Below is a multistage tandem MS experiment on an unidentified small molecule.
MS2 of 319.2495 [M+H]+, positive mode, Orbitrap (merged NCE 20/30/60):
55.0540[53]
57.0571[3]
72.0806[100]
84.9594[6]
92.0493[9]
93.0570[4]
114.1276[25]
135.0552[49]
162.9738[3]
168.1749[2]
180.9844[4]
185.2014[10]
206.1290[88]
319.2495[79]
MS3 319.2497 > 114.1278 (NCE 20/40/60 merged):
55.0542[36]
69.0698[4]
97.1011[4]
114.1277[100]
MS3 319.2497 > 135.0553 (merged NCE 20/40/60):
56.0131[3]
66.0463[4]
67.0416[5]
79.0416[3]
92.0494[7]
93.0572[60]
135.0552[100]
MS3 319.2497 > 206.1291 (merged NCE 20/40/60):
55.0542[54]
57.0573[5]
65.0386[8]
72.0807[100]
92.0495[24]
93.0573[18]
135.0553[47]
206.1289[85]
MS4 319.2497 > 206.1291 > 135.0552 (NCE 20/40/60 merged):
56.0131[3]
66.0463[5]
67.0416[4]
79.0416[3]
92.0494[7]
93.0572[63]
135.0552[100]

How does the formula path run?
C18H31N4O+ -(C11H15N3O)-> C7H16N+
C18H31N4O+ -(C11H24N2)-> C7H7N2O+
C18H31N4O+ -(C7H15N)-> C11H16N3O+ -(C4H9N)-> C7H7N2O+
FORMULA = C18H30N4O
SMILES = CC1CC(C)CN(C(C)(C)CNC(=O)NCc2cccnc2)C1
